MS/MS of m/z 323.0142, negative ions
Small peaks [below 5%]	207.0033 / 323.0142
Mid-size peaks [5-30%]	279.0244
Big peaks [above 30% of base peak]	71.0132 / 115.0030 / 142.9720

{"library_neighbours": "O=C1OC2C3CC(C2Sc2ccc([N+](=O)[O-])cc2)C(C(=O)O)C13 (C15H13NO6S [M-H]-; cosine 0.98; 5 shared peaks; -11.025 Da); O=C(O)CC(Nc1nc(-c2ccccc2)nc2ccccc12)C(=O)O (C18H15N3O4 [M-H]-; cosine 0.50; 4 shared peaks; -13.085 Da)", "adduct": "[M-H]-", "neutral_mass": "324.0223", "formula": "C15H13ClO4S", "fragments": "279.0244 C14H12ClO2S-; 142.9720 C6H4ClS-; 71.0132 C3H3O2-", "smiles": "C1(C(=O)O)C2CC3C(OC(=O)C31)C2Sc1ccc(Cl)cc1", "instrument": "Orbitrap ID-X", "collision_energy": "NCE 30"}
